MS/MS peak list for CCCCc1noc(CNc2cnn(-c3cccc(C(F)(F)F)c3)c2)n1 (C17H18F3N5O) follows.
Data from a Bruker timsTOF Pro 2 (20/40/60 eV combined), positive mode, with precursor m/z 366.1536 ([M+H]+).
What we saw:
m/z,intensidade [%]
145.027,12
152.032,2
166.048,3
172.038,13
193.058,2
200.062,4
213.064,7
220.069,12
240.076,100
366.154,55
